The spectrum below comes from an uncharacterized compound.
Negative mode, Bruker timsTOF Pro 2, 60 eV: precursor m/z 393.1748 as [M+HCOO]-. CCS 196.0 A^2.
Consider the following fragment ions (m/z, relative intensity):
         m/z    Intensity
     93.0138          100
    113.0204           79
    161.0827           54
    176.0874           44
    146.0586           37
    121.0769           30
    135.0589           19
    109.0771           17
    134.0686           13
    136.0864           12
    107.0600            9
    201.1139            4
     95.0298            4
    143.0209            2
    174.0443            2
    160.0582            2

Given [M+HCOO]-, one obtains M = 393.1748 - 44.9982 = 348.1766 Da.
Tolerance 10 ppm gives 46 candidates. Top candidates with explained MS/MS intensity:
C18H22F2N4O +1.2 ppm, 100%
C15H23F3N4O2 -2.0 ppm, 100%
C16H27F2N2O2P -3.5 ppm, 100%
C10H21FN10O3 -4.6 ppm, 100%
C11H19F3N10 +5.7 ppm, 100%
Fragment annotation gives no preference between C18H22F2N4O and C11H19F3N10; C18H22F2N4O is the formula (+1.2 ppm, RDBE 9).
Annotated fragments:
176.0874 C11H11FN-, loss of C8H12FN3O3
161.0827 C8H9N4-, loss of C11H14F2O3
136.0864 C7H10N3-, loss of C12H13F2NO3
121.0769 C7H9N2-, loss of C12H14F2N2O3
113.0204 C6H3F2-, loss of C13H20N4O3
109.0771 C6H9N2-, loss of C13H14F2N2O3
93.0138 C6H2F-, loss of C13H21FN4O3
Substructures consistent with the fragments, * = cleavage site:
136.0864 *NCc1cc(C)nc(C)n1
121.0769 *Cc1cc(C)nc(C)n1
113.0204 *c1ccc(F)cc1F
109.0771 *c1cc(C)nc(C)n1
We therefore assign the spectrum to Fc1ccc(C(NC(=O)NCc2cc(C)nc(C)n2)C(C)C)c(F)c1, a compound of formula C18H22F2N4O.
